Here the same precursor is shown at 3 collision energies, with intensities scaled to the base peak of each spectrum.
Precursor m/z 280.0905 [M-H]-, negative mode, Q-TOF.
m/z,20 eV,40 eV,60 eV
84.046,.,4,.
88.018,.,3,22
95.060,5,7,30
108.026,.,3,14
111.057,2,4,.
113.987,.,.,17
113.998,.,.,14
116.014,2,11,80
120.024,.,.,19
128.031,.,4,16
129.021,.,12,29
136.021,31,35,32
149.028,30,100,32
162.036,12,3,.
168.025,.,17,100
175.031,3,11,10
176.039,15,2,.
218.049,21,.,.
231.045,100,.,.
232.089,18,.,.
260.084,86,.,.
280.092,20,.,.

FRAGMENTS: 260.084 C13H11FN3O2-, 232.089 C12H11FN3O-, 231.045 C11H6FN3O2-, 218.049 C11H7FN2O2-, 149.028 C8H4FNO-, 136.021 C7H3FNO-, 129.021 C8H3NO-, 128.031 C6H4F2N-
FORMULA: C13H13F2N3O2
SMILES: CCn1cc(OCC(=O)Nc2ccc(F)cc2F)cn1
